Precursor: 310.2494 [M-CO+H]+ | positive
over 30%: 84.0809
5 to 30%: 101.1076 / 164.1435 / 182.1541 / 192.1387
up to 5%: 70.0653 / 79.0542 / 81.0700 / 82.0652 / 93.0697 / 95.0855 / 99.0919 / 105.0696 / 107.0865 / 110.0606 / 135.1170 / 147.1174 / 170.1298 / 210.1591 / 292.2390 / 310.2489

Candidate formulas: C11H31N9OS (-0.6 ppm), C18H31N3O3 (+1.5 ppm), C16H33F2N3S (+2.1 ppm), C13H32ClN7O (+4.0 ppm), C16H28FN7 (-5.9 ppm); 16 CHNOPSFCl formulas within 10 ppm. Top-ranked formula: C18H31N3O3. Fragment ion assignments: 210.1591 C11H20N3O+, 192.1387 C12H18NO+, 101.1076 C5H13N2+, 99.0919 C5H11N2+, 84.0809 C5H10N+. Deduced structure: CCOC1CC2(CCN(CC(=O)N3CCCC(NC(C)=O)C3)C2)C1. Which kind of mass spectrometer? Bruker timsTOF Pro 2. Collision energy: 40 eV. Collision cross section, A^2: 178.7.
